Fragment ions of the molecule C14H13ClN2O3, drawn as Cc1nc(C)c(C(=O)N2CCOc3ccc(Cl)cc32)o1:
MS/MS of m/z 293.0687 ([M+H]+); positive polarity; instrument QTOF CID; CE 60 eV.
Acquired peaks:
99.000:98 104.050:50 105.057:41 113.015:28 115.055:28 117.058:27 126.995:67 140.026:30 142.065:35 146.060:40 154.006:100 168.022:28 170.060:55 171.067:38 180.022:22 187.087:25
CCS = 162.1
